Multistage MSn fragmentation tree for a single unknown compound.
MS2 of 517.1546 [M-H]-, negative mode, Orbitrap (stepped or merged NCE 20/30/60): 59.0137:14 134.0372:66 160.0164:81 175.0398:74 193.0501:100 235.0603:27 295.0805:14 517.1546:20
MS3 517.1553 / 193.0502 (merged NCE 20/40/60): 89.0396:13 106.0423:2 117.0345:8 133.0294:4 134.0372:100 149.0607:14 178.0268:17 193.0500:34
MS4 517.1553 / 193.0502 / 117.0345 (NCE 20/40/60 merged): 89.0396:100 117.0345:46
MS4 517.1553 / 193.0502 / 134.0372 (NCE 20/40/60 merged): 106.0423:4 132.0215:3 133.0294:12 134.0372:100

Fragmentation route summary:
C22H29O14-, minus C12H20O10 gives C10H9O4-, minus C2H4O3 gives C8H5O-
C22H29O14-, minus C12H20O10 gives C10H9O4-, minus C2H3O2 gives C8H6O2-
{"formula": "C22H30O14", "np_class": "Shikimates and Phenylpropanoids / Phenylpropanoids (C6-C3) / Cinnamic acids and derivatives", "name": "Arillatose B", "smiles": "COc1cc(C=CC(=O)OCC2OC(OC3(CO)OC(CO)C(O)C3O)C(O)C(O)C2O)ccc1O", "reported_from": "Beta vulgaris"}
